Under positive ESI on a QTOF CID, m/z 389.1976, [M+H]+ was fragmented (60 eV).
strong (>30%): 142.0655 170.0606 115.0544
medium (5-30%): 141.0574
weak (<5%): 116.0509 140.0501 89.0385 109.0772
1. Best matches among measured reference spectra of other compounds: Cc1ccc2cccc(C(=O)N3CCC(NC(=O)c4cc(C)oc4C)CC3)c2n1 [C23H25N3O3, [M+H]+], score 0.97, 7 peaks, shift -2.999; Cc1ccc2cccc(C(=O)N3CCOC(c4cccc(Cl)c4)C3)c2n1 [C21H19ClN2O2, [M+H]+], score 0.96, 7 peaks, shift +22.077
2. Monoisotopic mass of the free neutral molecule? 388.1899
3. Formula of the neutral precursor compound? C23H24N4O2
4. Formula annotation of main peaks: 170.0606 C11H8NO+; 142.0655 C10H8N+; 141.0574 C10H7N+
5. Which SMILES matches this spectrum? Cc1ccc(NC(=O)C2CCN(C(=O)c3cccc4ccc(C)nc34)CC2)nc1
